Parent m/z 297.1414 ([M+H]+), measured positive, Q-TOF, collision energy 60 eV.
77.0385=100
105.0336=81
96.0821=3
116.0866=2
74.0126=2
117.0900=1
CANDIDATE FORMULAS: C15H18F2N2O2 (+1.7 ppm), C9H21ClN6O3 (-7.6 ppm), C10H21FN4O3S (+7.7 ppm); 26 CHNOPSFCl formulas within 10 ppm
FORMULA: C15H18F2N2O2
DIAGNOSTIC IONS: 105.0336 = benzoyl, 77.0385 = phenyl
SMILES: CC1CN(C(=O)CNC(=O)c2ccccc2)CCC1(F)F
NAME: N-[2-(4,4-difluoro-3-methylpiperidin-1-yl)-2-oxoethyl]benzamide
